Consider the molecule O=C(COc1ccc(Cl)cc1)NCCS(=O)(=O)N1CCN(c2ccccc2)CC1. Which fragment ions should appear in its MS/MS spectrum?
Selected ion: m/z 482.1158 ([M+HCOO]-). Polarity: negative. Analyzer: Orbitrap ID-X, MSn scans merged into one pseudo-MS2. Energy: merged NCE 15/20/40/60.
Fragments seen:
126.012, 999
184.017, 482 (C8H7ClNO2-)
64.970, 96 (HO2S-)
436.110, 58 (C20H23ClN3O4S-)
225.070, 53 (C10H13N2O2S-)
63.962, 32 (O2S-)
126.996, 27 (C6H4ClO-)
